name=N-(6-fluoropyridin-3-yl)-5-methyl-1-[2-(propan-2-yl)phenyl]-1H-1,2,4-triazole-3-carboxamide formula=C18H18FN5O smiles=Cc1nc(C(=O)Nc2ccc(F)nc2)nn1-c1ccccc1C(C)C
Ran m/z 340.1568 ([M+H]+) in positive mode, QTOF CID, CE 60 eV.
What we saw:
77.039 153 C6H5+
91.054 999 C7H7+
92.054 150
115.055 179
117.057 173
118.065 160
119.062 197
131.061 76
143.070 113
158.097 187
170.072 74 C10H8N3+
